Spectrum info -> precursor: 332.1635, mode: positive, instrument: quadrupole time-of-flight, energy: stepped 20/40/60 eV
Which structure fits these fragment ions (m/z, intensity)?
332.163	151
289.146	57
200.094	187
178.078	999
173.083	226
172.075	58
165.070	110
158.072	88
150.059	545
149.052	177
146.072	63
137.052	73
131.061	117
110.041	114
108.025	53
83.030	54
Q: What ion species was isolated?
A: [M+H]+
Q: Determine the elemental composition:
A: C15H18FN7O
Q: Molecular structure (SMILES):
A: Cc1nnnn1-c1cc(NCc2noc(C(C)(C)C)n2)ccc1F
